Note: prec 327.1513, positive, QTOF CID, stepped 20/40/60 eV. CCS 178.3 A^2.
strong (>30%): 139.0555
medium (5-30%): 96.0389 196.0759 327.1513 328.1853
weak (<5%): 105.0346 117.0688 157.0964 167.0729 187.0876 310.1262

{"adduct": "[M+H]+", "neutral_mass": "326.1431", "precursor_ion": "C19H20FN2O2+", "fragments": "196.0759 C13H10NO+, 139.0555 C8H8FO+, 96.0389 C6H5F+", "formula": "C19H19FN2O2", "rdbe": "11", "groups": "lactam; methoxy; tertiary amine; benzene ring; pyrrolidine; aryl fluoride", "smiles": "COc1ccc(CN2CCC3(C2)C(=O)Nc2ccccc23)cc1F", "name": "1'-[(3-fluoro-4-methoxyphenyl)methyl]-1,2-dihydrospiro[indole-3,3'-pyrrolidin]-2-one"}
